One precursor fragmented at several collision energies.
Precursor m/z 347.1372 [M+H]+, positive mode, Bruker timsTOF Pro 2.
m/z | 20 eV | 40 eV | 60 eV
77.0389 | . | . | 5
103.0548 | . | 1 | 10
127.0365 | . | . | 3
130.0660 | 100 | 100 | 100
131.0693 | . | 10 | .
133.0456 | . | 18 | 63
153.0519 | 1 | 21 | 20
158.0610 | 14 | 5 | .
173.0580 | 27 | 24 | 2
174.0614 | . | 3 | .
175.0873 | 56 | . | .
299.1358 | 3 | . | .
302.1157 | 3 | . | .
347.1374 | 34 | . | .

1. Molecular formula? C19H17F3N2O
2. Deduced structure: c1cc(C(F)(F)F)ccc1C(C)NC(=O)Cc1c[nH]c2ccccc12
